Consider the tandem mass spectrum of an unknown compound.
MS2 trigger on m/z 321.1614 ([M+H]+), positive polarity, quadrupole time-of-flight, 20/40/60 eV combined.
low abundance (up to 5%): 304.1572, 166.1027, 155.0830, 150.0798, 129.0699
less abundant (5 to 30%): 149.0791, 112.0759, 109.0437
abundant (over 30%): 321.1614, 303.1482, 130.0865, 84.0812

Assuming [M+H]+, subtracting the adduct gives 321.1614 - 1.0073 = 320.1541 Da for the neutral.
Taking C17H21FN2O3 from the 34 candidates at 10 ppm (+1.6 ppm error, RDBE 8).
How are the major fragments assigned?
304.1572 C17H21FN2O2+, loss of HO
303.1482 C17H20FN2O2+, loss of water (H2O)
166.1027 C10H13FN+, loss of C7H9NO3
130.0865 C6H12NO2+, loss of C11H10FNO
129.0699 C10H9+, loss of C7H13FN2O3
112.0759 C6H10NO+, loss of C11H12FNO2
109.0437 C7H6F+, loss of C10H16N2O3; fluorobenzyl
84.0812 C5H10N+, loss of C12H12FNO3; tetrahydropyridinium (piperidine type)
Observed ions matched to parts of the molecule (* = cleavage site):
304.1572 *C(=O)C1CCCN(C(=O)NC2CC(c3cccc(F)c3)C2)C1
303.1482 *C(=O)C1CCCN(C(=O)NC2CC(c3cccc(F)c3)C2)C1
166.1027 *NC1CC(c2cccc(F)c2)C1
130.0865 *N1CCCC(C(=O)O)C1
Our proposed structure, O=C(O)C1CCCN(C(=O)NC2CC(c3cccc(F)c3)C2)C1, matches the formula C17H21FN2O3.
